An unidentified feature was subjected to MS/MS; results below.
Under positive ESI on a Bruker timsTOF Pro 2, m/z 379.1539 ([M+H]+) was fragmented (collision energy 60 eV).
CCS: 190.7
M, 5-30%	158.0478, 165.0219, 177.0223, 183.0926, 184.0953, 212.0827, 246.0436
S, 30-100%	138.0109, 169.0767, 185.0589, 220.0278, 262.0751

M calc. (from [M+H]+): 379.1539 - 1.0073 = 378.1466 Da
122 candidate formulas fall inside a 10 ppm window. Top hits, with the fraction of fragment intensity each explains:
C13H20F2N6O5 +0.8 ppm, 80%
C18H23ClN4O3 +2.0 ppm, 100%
C16H22N6O3S -2.1 ppm, 100%
C17H23N4O4P +2.5 ppm, 100%
Candidates C18H23ClN4O3 and C16H22N6O3S share identical fragment coverage; final call C18H23ClN4O3 (+2.0 ppm, RDBE 9).
Sub-formulas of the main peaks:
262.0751 C13H13ClN3O+, loss of C5H11NO2
246.0436 C12H9ClN3O+, loss of C6H15NO2
220.0278 C10H7ClN3O+, loss of C8H17NO2
212.0827 C12H10N3O+, loss of C6H14ClNO2
177.0223 C9H6ClN2+, loss of C9H18N2O3
169.0767 C11H9N2+, loss of C7H15ClN2O3
Our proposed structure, CC(C)c1c(NC(=O)N2CC(O)CC2CO)cnn1-c1ccccc1Cl, matches the formula C18H23ClN4O3.
